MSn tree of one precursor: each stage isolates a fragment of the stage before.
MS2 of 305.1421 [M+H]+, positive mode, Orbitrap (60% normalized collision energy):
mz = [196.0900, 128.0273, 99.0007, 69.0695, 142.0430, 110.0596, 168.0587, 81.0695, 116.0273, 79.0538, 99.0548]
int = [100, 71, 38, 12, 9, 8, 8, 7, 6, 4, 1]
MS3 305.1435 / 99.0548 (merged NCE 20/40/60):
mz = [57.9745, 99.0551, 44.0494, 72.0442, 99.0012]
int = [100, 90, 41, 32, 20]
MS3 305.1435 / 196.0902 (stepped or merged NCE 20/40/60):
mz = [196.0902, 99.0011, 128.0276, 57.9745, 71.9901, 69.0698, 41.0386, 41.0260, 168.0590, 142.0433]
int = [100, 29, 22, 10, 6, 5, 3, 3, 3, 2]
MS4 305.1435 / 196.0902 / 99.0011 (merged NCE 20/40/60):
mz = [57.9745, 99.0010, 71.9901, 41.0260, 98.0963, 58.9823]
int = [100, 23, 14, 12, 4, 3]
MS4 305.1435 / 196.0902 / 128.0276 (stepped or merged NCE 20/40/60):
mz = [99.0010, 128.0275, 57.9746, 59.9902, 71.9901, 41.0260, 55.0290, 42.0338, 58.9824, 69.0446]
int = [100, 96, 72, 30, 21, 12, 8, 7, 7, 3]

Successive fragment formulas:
C15H21N4OS+, minus C6H7NO gives C9H14N3S+, minus C6H11N gives C3H3N2S+
C15H21N4OS+, minus C6H7NO gives C9H14N3S+, minus C5H8 gives C4H6N3S+
1. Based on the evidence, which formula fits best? C15H20N4OS
2. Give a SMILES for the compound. Cc1cc(OCC2CCN(c3nnc(C)s3)CC2)ccn1
